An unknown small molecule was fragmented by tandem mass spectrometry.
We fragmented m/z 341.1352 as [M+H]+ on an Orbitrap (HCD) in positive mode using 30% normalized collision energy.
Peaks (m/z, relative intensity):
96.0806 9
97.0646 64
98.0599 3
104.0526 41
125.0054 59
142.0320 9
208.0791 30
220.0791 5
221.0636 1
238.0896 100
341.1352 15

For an [M+H]+ ion, the uncharged species has mass 341.1352 - 1.0073 = 340.1279 Da.
Note: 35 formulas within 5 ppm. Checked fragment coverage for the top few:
C16H24N2O2S2 0.0 ppm, 100%
C14H18F2N6S -0.7 ppm, 47%
C13H22F2N2O4S +3.2 ppm, 58%
C11H19F3N6OS -4.1 ppm, 69%
C9H21FN8OS2 +4.5 ppm, 69%
Given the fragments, C16H24N2O2S2 is the most plausible formula (0.0 ppm; RDBE 6).
Assigned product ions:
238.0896 C12H16NO2S+, loss of C4H9NS
220.0791 C12H14NOS+, loss of C4H11NOS
208.0791 C11H14NOS+, loss of C5H11NOS
142.0320 C6H8NOS+, loss of C10H17NOS
125.0054 C6H5OS+, loss of C10H20N2OS
104.0526 C4H10NS+, loss of C12H15NO2S
98.0599 C5H8NO+, loss of C11H17NOS2
97.0646 C6H9O+, loss of C10H16N2OS2
96.0806 C6H10N+, loss of C10H15NO2S2
Answer: C16H24N2O2S2, Cc1csc(C(=O)NCC2(N3CCSCC3)CCOCC2)c1
